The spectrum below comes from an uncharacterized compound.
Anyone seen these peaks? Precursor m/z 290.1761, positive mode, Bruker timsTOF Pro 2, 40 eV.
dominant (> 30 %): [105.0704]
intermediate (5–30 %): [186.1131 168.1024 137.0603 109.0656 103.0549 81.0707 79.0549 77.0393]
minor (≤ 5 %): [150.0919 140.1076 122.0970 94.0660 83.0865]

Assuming [M+H]+, what neutral mass results? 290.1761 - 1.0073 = 289.1688 Da.
Candidates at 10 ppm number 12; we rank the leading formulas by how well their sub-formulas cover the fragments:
C17H23NO3 +3.6 ppm, 99%
C10H23N7OS +1.2 ppm, 87%
C11H24N5O2P +7.1 ppm, 87%
C10H20FN7O2 +8.9 ppm, 87%
Most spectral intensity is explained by C17H23NO3; it sits at +3.6 ppm with RDBE 7.
Interpreting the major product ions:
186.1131 C9H16NO3+, loss of C8H8
168.1024 C9H14NO2+, loss of C8H10O
137.0603 C8H9O2+, loss of C9H15NO
109.0656 C7H9O+, loss of C10H15NO2
105.0704 C8H9+, loss of C9H15NO3
103.0549 C8H7+, loss of C9H17NO3
81.0707 C6H9+, loss of C11H15NO3
79.0549 C6H7+, loss of C11H17NO3
77.0393 C6H5+, loss of C11H19NO3; phenyl
The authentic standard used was (1r,4r)-4-[methyl(1-phenylethyl)carbamoyl]cyclohexane-1-carboxylic acid, C17H23NO3, SMILES CC(c1ccccc1)N(C)C(=O)C1CCC(C(=O)O)CC1.
